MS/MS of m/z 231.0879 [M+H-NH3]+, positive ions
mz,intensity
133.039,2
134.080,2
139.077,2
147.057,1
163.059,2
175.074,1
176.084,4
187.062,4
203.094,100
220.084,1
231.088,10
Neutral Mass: 247.1069
Formula: C11H13N5O2
Fragments: 203.094 C10H11N4O+; 187.062 C9H7N4O+
Name: 2-[cyclopropyl({3-methyl-[1,2]oxazolo[5,4-d]pyrimidin-4-yl})amino]acetamide
Smiles: Cc1noc2ncnc(N(CC(N)=O)C3CC3)c12
Instrument: Bruker timsTOF Pro 2
Collision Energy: 20 eV
Ccs: 143.9
